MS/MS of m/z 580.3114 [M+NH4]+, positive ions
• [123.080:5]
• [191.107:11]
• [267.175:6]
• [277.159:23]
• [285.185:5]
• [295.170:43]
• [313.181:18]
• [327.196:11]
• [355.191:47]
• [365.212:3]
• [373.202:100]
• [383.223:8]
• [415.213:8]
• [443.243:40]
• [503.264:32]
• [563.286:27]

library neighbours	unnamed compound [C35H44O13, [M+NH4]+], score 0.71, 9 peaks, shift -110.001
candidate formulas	C30H42O10 (-0.4 ppm), C30H33F3N8 (-0.8 ppm), C27H39F5N4OS (+2.0 ppm), C28H48Cl2N2O3S (+2.3 ppm), C29H46ClF2O4P (-2.6 ppm); 182 CHNOPSFCl formulas within 5 ppm
formula	C30H42O10
smiles	CCCC(=O)OC1C(C)CC2(OC(C)=O)C(=O)C3(C)C4CC(C)(C)C(OC(C)=O)C4C(=O)C3(C)C(OC(C)=O)C12
instrument	Orbitrap ID-X
collision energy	15% (normalized)
